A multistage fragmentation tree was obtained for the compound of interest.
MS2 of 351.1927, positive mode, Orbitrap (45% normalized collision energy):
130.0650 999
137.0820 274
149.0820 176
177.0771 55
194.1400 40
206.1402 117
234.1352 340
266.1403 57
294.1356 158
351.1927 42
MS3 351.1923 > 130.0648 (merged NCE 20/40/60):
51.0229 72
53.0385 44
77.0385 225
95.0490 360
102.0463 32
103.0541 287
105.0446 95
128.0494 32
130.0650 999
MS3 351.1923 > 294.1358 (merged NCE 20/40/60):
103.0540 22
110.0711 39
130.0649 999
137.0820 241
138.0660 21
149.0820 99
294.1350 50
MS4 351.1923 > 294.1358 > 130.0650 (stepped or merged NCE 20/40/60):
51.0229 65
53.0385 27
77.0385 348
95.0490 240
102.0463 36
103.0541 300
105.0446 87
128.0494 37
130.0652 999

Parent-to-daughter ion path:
C19H23N6O+ -(C10H15N5O)-> C9H8N+
C19H23N6O+ -(C3H7N)-> C16H16N5O+ -(C7H8N4O)-> C9H8N+
Q: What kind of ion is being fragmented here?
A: [M+H]+
Q: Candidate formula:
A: C19H22N6O
Q: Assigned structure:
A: c12ccccc1n(CC(=O)Nc1cc(N3CCN(C)CC3)ncn1)cc2
